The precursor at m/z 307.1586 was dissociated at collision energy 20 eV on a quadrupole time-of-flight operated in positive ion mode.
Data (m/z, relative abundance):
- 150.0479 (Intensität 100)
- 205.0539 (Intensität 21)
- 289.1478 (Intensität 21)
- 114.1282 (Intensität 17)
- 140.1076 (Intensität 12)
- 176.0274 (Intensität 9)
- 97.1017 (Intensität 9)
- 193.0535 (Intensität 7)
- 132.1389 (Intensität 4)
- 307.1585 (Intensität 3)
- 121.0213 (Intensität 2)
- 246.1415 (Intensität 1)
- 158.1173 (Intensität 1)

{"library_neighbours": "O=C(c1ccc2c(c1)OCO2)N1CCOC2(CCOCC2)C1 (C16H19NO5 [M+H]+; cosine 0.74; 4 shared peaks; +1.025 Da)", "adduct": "[M+H]+", "neutral_mass": "306.1503", "formula": "C12H20F2N4O3", "precursor_ion": "C12H21F2N4O3+", "smiles": "CCC(CC)C(O)CNC(=O)NCc1nc(C(F)F)no1"}
